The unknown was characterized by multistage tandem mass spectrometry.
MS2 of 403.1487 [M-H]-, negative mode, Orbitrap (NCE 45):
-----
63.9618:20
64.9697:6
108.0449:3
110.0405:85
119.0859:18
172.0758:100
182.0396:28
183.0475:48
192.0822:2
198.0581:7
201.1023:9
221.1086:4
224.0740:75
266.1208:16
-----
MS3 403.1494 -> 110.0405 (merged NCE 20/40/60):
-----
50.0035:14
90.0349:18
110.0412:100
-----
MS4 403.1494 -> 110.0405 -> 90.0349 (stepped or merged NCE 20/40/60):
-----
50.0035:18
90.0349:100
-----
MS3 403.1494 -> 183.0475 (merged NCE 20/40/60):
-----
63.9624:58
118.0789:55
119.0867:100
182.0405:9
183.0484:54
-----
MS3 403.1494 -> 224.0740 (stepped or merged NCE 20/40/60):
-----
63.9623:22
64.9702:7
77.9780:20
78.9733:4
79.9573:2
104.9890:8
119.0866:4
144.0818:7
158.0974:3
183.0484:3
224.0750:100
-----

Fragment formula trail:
C21H24FN2O3S- -(C15H19NO3S)-> C6H5FN- -(FH)-> C6H4N-
C21H24FN2O3S- -(C12H13FN2O)-> C9H11O2S-
C21H24FN2O3S- -(C10H10FNO)-> C11H14NO2S-
Question: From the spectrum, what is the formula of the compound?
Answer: C21H25FN2O3S
Question: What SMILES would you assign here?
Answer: c1(NC(=O)C2CCCN(S(=O)(=O)c3c(C)cc(C)cc3C)C2)ccccc1F
